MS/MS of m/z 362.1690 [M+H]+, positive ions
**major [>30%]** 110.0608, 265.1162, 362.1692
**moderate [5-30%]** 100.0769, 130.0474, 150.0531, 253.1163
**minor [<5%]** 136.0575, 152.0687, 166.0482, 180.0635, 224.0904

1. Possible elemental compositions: C16H22F3N3O3 (+1.1 ppm), C14H19F4N7 (-5.8 ppm), C14H21F6N3O (+7.9 ppm); 66 CHNOPSFCl formulas within 10 ppm
2. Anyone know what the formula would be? C16H22F3N3O3
3. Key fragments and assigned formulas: 265.1162 C11H16F3N2O2+, 253.1163 C10H16F3N2O2+, 224.0904 C9H13F3NO2+, 150.0531 C6H7F3N+, 100.0769 C5H10NO+
4. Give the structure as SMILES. Cc1nc(CN2CC(C(=O)N3CCOCC3)C(C(F)(F)F)C2)oc1C
5. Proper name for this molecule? rac-4-[(3R,4R)-1-[(4,5-dimethyl-1,3-oxazol-2-yl)methyl]-4-(trifluoromethyl)pyrrolidine-3-carbonyl]morpholine
6. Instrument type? Bruker timsTOF Pro 2
7. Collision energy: stepped 20/40/60 eV
8. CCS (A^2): 178.2
